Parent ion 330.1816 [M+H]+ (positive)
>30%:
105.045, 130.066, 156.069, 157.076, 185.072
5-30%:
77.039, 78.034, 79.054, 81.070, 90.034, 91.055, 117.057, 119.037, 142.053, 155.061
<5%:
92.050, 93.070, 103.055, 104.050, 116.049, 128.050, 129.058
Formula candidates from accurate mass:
C18H23N3O3 (+1.2 ppm), C10H28ClN7OS (-6.5 ppm), C18H23F4N (-7.1 ppm), C10H24FN5O6 (+9.9 ppm); 36 CHNOPSFCl formulas within 10 ppm
Best-fit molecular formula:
C18H23N3O3
Which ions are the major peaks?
185.072 C11H9N2O+; 157.076 C10H9N2+; 156.069 C10H8N2+; 155.061 C10H7N2+; 119.037 C7H5NO+; 90.034 C6H4N+; 78.034 C5H4N+; 77.039 C6H5+
Substructures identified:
amide; alcohol; pyridine; imidazole
Which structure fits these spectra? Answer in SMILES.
O=C(NC1(CCO)CCOCC1)c1nc(C2CC2)n2ccccc12
What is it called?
3-cyclopropyl-N-[4-(2-hydroxyethyl)oxan-4-yl]imidazo[1,5-a]pyridine-1-carboxamide
Which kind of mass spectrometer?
Bruker timsTOF Pro 2
CE:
60 eV
Collision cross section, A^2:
178.8
